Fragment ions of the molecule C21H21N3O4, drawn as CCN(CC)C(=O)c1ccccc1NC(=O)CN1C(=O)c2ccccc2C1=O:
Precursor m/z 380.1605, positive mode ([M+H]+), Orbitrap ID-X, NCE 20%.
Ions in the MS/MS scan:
307.071 100 C17H11N2O4+
74.096 86 C4H12N+
289.061 9 C17H9N2O3+
